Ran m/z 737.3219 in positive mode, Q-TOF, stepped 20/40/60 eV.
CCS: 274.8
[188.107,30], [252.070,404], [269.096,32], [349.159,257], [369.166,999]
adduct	[2M+H]+
formula	C18H25FN2O3S
fragments	188.107 C12H14NO+
rdbe	7
smiles	O=C(NC1CCCCC1F)c1ccc(S(=O)(=O)N2CCCCC2)cc1
